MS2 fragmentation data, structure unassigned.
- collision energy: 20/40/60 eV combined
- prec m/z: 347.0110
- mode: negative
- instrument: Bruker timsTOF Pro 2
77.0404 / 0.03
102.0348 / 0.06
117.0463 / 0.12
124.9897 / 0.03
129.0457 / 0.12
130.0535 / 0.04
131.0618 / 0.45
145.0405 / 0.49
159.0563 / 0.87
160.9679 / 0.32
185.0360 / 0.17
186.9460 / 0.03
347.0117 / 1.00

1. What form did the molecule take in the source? [M-H]-
2. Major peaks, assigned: 159.0563 C9H7N2O-; 145.0405 C8H5N2O-; 131.0618 C8H7N2-
3. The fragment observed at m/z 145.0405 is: C8H5N2O-
4. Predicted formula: C15H10Cl2N4O2
5. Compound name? N-(4,5-dichloropyridin-2-yl)-2-(2-oxo-1,2-dihydroquinoxalin-1-yl)acetamide
6. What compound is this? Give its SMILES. O=C(Cn1c(=O)cnc2ccccc21)Nc1cc(Cl)c(Cl)cn1
